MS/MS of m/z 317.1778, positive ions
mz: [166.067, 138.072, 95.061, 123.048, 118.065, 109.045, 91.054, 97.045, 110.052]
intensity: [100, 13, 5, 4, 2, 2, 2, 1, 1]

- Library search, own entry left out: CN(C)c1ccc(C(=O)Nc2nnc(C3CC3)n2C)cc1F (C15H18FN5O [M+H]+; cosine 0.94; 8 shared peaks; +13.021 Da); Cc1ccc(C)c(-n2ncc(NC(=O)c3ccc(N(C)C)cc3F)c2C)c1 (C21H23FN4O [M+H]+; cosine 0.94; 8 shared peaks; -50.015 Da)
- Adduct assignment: [M+H]+
- What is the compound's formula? C17H21FN4O
- Fragment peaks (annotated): 166.067 C9H9FNO+, 138.072 C8H9FN+, 95.061 C5H7N2+
- Proposed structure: CN(C)c1ccc(C(=O)N(Cc2nccn2C)C2CC2)cc1F
- Substance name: N-cyclopropyl-4-(dimethylamino)-3-fluoro-N-[(1-methyl-1H-imidazol-2-yl)methyl]benzamide
- Which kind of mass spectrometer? Bruker timsTOF Pro 2
- Which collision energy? 40 eV
- Collision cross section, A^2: 176.2
